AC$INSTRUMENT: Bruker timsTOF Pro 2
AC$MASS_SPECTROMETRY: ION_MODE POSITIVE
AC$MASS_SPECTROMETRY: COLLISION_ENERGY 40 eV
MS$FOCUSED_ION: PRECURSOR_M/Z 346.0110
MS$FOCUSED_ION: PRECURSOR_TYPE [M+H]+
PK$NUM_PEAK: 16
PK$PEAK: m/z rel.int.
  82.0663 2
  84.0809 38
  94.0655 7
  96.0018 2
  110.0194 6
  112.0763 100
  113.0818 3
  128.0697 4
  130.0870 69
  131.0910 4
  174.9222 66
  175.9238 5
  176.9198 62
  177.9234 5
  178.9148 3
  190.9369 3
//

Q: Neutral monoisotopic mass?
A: 345.0034
Q: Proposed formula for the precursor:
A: C13H17BrNO3S+
Q: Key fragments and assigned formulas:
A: 174.9222 C5H4BrS+, 130.0870 C6H12NO2+, 112.0763 C6H10NO+, 94.0655 C6H8N+, 84.0809 C5H10N+
Q: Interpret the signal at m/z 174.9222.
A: C5H4BrS+
Q: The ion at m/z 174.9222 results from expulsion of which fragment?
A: C8H13NO3
Q: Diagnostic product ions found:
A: 84.0809 = tetrahydropyridinium (piperidine type)
Q: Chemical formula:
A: C13H16BrNO3S
Q: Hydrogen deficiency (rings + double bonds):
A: 6
Q: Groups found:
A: carboxylic acid; amide; piperidine; thiophene; aryl bromide
Q: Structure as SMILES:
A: O=C(O)C1CCN(C(=O)CCc2cc(Br)cs2)CC1
